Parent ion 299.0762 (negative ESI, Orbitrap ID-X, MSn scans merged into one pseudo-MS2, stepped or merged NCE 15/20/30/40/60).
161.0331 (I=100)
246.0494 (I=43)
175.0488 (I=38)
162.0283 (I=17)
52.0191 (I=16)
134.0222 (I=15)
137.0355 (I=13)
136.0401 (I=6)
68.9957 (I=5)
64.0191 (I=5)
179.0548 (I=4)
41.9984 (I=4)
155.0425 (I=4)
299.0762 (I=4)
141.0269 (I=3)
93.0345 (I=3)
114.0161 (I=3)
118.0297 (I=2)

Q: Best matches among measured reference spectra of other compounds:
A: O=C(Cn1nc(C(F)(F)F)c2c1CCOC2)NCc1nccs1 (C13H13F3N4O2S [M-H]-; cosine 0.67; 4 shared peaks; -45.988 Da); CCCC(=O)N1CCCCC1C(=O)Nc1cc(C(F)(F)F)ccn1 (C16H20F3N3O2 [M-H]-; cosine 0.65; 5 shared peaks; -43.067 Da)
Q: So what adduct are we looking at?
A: [M-H]-
Q: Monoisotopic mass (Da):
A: 300.0834
Q: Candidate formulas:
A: C12H11F3N4O2 (+0.2 ppm), C8H17ClN4O6 (-0.6 ppm), C10H16N6OS2 (+2.6 ppm), C11H18F2O5S (-2.7 ppm), C9H18ClFN4O2S (+3.9 ppm); 25 CHNOPSFCl formulas within 5 ppm
Q: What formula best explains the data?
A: C12H11F3N4O2
Q: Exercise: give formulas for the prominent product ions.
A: 246.0494 C9H7F3N3O2-, 175.0488 C7H6F3N2-, 161.0331 C6H4F3N2-
Q: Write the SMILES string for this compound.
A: CN(CCC#N)C(=O)C(=O)Nc1cc(C(F)(F)F)ccn1
